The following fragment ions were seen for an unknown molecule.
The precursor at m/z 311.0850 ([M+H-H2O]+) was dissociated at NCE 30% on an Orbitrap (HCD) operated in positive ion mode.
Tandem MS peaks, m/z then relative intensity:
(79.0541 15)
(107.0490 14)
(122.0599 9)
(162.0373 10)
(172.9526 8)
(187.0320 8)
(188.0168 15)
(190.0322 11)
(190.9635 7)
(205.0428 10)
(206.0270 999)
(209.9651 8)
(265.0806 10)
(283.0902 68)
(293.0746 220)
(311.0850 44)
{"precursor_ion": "C17H15N2O2S+", "neutral_losses": "H2O (water) to 293.0746, CO (carbon monoxide) to 283.0902", "formula": "C17H16N2O3S", "rdbe": "11", "smiles": "CC(O)(CNC(=O)c1csc(-c2ccccc2)n1)c1ccco1"}
